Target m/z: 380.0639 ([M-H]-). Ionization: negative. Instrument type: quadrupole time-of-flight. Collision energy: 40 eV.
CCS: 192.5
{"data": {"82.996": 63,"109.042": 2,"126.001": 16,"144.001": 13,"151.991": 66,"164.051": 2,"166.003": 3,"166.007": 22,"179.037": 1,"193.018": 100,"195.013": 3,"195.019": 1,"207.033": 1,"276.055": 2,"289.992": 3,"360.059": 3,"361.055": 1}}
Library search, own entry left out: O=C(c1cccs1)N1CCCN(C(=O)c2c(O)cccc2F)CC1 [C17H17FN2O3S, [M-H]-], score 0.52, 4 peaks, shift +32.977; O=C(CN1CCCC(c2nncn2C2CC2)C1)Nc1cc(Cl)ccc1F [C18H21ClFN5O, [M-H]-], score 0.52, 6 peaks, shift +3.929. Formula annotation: C17H17ClFN3O2S. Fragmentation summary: 360.059 C17H15ClN3O2S-; 193.018 C9H6ClN2O-; 166.007 C8H5ClNO-; 126.001 C5H4NOS-; 82.996 C4H3S-. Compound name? N-(5-chloro-2-fluorophenyl)-2-[4-(thiophene-2-carbonyl)piperazin-1-yl]acetamide. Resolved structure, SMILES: N1(CC(=O)Nc2cc(Cl)ccc2F)CCN(C(=O)c2cccs2)CC1.
